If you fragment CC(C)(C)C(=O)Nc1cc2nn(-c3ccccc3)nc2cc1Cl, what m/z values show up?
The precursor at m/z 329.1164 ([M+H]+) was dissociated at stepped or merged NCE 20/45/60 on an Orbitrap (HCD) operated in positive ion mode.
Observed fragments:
mz,intensity,formula
57.0696,527,C4H9+
121.0644,61,
191.0253,48,
210.0899,39,C12H10N4+
245.0589,49,C12H10ClN4+
246.0428,26,
293.1397,77,C17H17N4O+
329.1163,999,C17H18ClN4O+
